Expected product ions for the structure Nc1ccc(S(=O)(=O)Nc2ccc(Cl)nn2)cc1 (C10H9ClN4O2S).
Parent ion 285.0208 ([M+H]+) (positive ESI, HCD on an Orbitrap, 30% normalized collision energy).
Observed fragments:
peaks = {156.011: (100, "C6H6NO2S+"), 108.044: 57, 92.049: (40, "C6H6N+"), 110.060: 7, 130.017: (5, "C4H5ClN3+"), 68.049: 3}
